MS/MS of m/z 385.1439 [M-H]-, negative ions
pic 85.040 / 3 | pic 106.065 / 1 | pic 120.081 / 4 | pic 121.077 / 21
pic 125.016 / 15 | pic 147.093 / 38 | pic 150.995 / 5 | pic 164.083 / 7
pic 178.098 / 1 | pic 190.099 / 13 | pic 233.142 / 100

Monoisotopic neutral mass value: 386.1510
What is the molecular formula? C20H23ClN4O2
Fragment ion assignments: 233.142 C12H17N4O-; 190.099 C10H12N3O-; 164.083 C8H10N3O-; 125.016 C7H6Cl-; 121.077 C7H9N2-
Unsaturation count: 11
Tentative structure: C1CN(C(=O)Cc2ccc(Cl)cc2)CCN1C(=O)c1[nH]nc2c1CCCC2
Instrument: Bruker timsTOF Pro 2
Collision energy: 40 eV
Collision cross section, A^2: 202.4
